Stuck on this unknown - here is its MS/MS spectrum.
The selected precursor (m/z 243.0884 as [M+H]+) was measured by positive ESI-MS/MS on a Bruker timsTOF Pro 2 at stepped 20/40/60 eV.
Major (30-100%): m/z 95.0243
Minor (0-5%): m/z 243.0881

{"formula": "C12H10N4O2", "smiles": "c1(-c2ccn[nH]2)nc(-c2ccccc2OC)no1"}
